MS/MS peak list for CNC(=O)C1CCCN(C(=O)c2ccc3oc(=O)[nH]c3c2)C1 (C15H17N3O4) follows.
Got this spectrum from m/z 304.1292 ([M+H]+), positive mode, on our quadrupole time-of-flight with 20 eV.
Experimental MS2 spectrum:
• 112.0762 — 7
• 125.1081 — 11
• 143.1184 — 100
• 162.0191 — 81
• 245.0921 — 7
• 273.0871 — 68
• 286.1195 — 3
• 304.1289 — 80
